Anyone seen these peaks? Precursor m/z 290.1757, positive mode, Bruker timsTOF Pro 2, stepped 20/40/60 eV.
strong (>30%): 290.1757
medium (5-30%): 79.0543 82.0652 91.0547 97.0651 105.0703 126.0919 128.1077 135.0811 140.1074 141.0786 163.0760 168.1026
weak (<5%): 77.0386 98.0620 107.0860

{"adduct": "[M+H]+", "formula": "C17H23NO3", "smiles": "Cc1cc(C)cc(OCC(=O)N2CCC3(CCOC3)C2)c1"}
